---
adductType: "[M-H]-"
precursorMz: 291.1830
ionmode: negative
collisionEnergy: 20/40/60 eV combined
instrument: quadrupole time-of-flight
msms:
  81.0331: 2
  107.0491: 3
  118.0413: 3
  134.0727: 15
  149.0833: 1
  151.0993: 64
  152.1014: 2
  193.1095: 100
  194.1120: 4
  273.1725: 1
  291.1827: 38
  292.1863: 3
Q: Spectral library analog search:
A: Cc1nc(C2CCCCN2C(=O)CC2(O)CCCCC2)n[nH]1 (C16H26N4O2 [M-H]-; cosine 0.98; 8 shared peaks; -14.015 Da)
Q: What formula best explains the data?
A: C15H24N4O2
Q: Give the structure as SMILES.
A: O=C(CC1(O)CCCCC1)N1CCCCC1c1nc[nH]n1
Q: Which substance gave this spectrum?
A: 2-(1-hydroxycyclohexyl)-1-[2-(1H-1,2,4-triazol-3-yl)piperidin-1-yl]ethan-1-one
